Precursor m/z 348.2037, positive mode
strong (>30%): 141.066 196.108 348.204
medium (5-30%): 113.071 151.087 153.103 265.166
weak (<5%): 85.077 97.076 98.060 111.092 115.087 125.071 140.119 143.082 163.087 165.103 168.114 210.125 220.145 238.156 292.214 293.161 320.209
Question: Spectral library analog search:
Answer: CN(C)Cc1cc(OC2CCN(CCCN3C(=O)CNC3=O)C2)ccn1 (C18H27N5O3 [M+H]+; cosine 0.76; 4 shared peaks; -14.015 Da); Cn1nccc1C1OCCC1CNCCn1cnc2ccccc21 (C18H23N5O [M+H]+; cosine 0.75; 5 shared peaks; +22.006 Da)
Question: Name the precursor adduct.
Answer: [M+H]+
Question: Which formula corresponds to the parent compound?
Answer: C17H25N5O3
Question: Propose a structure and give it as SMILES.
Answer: CCc1noc(COC2CN(CC3CCOC3c3ccnn3C)C2)n1
Question: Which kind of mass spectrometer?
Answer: Bruker timsTOF Pro 2
Question: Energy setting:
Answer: 20 eV
Question: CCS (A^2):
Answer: 175.4
